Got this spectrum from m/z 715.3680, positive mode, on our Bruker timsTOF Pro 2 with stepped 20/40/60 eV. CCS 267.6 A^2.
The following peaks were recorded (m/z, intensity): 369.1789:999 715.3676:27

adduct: [2M+Na]+
formula: C19H26N2O4
fragments: 369.1789 C19H26N2NaO4+
